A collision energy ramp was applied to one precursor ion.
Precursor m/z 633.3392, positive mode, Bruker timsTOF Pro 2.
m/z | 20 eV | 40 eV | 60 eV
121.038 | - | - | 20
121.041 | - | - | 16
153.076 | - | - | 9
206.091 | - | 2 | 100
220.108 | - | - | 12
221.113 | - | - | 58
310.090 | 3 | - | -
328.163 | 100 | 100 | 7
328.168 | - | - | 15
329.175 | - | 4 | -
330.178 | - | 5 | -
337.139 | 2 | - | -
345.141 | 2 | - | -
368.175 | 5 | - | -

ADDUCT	[2M+Na]+
FRAGMENTS	328.163 C16H23N3NaO3+, 121.038 C4H6N2NaO+
FORMULA	C16H23N3O3
SMILES	CCC(Oc1ccccc1C)C(=O)N1CC(NC(=O)NC)C1
